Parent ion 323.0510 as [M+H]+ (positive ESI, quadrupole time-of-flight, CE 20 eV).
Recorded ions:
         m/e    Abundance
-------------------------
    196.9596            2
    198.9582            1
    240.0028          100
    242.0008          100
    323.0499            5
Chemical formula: C13H15BrN4O
What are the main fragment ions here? 240.0028 C10H11BrNO+
Note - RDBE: 8
Compound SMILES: Cc1nncn1CCNC(=O)c1cccc(Br)c1C
